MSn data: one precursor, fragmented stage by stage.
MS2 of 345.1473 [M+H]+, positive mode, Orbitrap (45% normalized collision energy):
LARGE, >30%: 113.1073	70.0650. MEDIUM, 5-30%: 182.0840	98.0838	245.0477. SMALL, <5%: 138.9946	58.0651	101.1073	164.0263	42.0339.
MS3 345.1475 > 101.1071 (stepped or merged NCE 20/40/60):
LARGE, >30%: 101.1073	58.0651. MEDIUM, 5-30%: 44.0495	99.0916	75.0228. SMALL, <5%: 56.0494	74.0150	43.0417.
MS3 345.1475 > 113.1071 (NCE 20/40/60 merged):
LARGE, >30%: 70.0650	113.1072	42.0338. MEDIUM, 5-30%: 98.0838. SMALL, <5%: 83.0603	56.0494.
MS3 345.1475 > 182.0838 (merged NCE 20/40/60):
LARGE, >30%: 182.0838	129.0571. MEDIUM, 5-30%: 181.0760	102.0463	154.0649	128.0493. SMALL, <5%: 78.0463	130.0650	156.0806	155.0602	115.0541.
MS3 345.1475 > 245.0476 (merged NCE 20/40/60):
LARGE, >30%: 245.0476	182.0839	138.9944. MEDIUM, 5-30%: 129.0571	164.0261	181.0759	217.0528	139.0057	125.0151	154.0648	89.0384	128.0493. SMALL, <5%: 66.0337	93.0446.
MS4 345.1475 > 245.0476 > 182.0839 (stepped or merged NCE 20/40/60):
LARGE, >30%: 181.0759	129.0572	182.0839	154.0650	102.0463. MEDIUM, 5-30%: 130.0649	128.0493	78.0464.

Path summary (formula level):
C18H22ClN4O+ -(C13H9ClN2O)-> C5H13N2+
C18H22ClN4O+ -(C12H9ClN2O)-> C6H13N2+
C18H22ClN4O+ -(C6H12ClN2O)-> C12H10N2+
C18H22ClN4O+ -(C5H12N2)-> C13H10ClN2O+ -(CClO)-> C12H10N2+
Question: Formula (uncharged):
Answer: C18H21ClN4O
Question: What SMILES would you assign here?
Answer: CN1CCN(CC(C#N)Cc2cc(-c3ccccc3Cl)on2)CC1
